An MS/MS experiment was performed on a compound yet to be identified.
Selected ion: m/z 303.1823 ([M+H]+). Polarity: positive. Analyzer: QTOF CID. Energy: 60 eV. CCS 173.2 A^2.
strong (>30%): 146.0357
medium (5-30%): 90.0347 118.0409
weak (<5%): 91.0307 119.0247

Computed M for [M+H]+: 303.1823 - 1.0073 = 302.1750
Even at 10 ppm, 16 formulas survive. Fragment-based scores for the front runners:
C9H22N10S +0.2 ppm, 95%
C13H23FN4O3 -1.3 ppm, 100%
C16H22N4O2 +2.5 ppm, 100%
C14H27N2O3P -3.0 ppm, 93%
C11H23ClN8 +5.3 ppm, 94%
Equal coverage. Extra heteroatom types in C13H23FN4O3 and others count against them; C16H22N4O2 stands (+2.5 ppm, RDBE 8).
Key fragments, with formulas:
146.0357 C7H4N3O+, loss of C9H19NO
118.0409 C6H4N3+, loss of C10H19NO2
90.0347 C6H4N+, loss of C10H19N3O2
Fragment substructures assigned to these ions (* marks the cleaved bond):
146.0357 *C(=O)c1cnn2ncccc12
118.0409 *c1cnn2ncccc12
We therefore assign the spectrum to n1cccc2c(C(=O)NCC3(CCOC)CCCC3)cnn12, a compound of formula C16H22N4O2.
